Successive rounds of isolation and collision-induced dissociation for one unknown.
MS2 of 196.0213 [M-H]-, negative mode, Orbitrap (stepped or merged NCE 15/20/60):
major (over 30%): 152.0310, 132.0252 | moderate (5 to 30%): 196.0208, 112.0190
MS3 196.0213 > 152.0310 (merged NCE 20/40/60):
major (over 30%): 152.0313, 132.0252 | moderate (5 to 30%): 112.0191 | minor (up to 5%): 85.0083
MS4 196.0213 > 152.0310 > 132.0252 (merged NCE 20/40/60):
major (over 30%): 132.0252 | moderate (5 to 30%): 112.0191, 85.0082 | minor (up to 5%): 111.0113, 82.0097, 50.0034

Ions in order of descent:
C9H4F2NO2- -(CO2)-> C8H4F2N- -(FH)-> C8H3FN-
{"formula": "C9H5F2NO2", "smiles": "O=C(O)c1cc2c(F)ccc(F)c2[nH]1", "name": "4,7-difluoro-1H-indole-2-carboxylic acid"}
